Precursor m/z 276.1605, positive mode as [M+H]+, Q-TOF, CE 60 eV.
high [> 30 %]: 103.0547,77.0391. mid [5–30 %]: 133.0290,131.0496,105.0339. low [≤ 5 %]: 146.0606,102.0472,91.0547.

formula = C16H21NO3
smiles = c1cccc2c1C(CC(=O)N(C)C(CC)CC)OC2=O
